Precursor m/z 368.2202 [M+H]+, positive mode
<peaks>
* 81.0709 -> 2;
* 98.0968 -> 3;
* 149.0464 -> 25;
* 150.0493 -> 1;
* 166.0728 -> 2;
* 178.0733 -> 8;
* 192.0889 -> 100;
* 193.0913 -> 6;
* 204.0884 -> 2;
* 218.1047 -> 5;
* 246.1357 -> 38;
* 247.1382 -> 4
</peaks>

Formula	C19H25N7O
Smiles	CN(Cc1ccccn1)C1CCCN(c2nc3c(cnn3C)c(=O)[nH]2)CC1
Instrument	Bruker timsTOF Pro 2
Collision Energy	40 eV
Ccs	181.2
